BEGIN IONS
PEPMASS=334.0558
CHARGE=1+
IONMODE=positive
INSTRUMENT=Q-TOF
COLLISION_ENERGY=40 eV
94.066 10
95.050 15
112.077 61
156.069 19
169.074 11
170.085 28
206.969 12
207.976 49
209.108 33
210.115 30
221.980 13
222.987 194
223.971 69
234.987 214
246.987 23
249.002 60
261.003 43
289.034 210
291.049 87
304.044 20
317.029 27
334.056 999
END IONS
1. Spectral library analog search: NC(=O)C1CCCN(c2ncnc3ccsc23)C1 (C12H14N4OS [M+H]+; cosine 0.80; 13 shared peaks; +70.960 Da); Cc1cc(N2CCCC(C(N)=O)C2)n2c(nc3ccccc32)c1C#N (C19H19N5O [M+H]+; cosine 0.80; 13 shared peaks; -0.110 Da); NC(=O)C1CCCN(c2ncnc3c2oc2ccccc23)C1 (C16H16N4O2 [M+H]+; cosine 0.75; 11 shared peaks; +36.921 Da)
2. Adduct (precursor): [M+H]+
3. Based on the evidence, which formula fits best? C15H16BrN3O
4. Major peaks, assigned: 289.034 C14H14BrN2+, 234.987 C10H8BrN2+, 222.987 C9H8BrN2+
5. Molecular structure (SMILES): NC(=O)C1CCCN(c2ccnc3cc(Br)ccc23)C1
